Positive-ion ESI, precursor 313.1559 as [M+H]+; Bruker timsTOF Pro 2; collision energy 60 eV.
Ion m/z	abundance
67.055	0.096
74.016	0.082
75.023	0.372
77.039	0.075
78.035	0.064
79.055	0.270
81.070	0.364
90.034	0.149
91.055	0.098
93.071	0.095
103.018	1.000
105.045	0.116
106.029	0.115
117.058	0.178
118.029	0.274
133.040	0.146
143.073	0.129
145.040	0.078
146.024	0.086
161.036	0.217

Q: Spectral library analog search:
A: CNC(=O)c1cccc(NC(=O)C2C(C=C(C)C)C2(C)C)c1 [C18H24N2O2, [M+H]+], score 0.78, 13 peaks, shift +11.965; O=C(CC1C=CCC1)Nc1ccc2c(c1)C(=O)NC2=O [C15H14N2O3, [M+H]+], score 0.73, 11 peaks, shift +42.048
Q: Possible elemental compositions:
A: C11H26ClN4O2P (+1.4 ppm), C17H25ClO3 (-1.9 ppm), C9H22FN6O3P (+3.6 ppm), C18H20N2O3 (+3.9 ppm), C13H26F2N2S2 (-6.2 ppm); 37 CHNOPSFCl formulas within 10 ppm
Q: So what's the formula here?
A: C18H20N2O3
Q: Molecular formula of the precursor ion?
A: C18H21N2O3+
Q: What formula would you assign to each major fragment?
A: 118.029 C7H4NO+, 103.018 C7H3O+, 81.070 C6H9+, 79.055 C6H7+, 75.023 C6H3+
Q: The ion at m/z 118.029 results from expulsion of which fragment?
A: C11H17NO2
Q: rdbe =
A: 10
Q: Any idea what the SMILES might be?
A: CC(C)=CC1C(C(=O)Nc2ccc3c(c2)C(=O)NC3=O)C1(C)C
